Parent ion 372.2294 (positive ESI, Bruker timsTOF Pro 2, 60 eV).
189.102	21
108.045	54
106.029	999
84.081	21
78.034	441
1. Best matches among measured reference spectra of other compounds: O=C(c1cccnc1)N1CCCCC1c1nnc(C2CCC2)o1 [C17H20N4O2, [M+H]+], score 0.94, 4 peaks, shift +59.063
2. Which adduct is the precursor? [M+H]+
3. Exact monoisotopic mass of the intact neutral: 371.2209
4. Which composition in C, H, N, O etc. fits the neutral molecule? C21H29N3O3
5. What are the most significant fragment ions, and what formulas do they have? 108.045 C6H6NO+, 106.029 C6H4NO+, 78.034 C5H4N+
6. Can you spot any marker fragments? 84.081 = tetrahydropyridinium (piperidine type)
7. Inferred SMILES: C1(OCC)CC2(CCN(C(=O)C3CCCCN3C(=O)c3cccnc3)C2)C1
8. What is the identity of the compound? 2-ethoxy-6-[1-(pyridine-3-carbonyl)piperidine-2-carbonyl]-6-azaspiro[3.4]octane
